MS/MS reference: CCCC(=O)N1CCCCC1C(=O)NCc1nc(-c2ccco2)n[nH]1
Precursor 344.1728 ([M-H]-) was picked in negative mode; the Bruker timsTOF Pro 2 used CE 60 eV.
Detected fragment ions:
180.103 2
163.068 4
163.062 31
147.044 22
135.066 12
134.036 8
127.088 100
125.073 3
119.051 2
110.060 3
106.041 4
82.065 6
